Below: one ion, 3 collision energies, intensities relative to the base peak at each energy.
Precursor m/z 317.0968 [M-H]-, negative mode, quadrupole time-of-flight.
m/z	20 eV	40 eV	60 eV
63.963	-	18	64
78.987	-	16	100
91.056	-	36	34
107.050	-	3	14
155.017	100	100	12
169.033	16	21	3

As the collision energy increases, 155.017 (C7H7O2S-) gives way to 78.987 (CH3O2S-) as the dominant ion.
FRAGMENTS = 169.033 C8H9O2S-; 155.017 C7H7O2S-; 91.056 C7H7-; 78.987 CH3O2S-; 63.963 O2S-
FORMULA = C16H18N2O3S
SMILES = Cc1ccc(S(=O)(=O)CC(C)NC(=O)c2ccncc2)cc1
NAME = N-[1-(4-methylbenzenesulfonyl)propan-2-yl]pyridine-4-carboxamide
